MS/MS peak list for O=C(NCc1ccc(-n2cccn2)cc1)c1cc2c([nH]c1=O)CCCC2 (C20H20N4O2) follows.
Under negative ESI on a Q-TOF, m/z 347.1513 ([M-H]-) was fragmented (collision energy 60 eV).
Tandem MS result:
{"msms": {"120.045": [100, "C7H6NO-"],"143.061": [8, "C9H7N2-"],"144.046": [30, "C9H6NO-"],"146.061": [21, "C9H8NO-"],"148.076": [52, "C9H10NO-"]}}
Collision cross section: 197.2
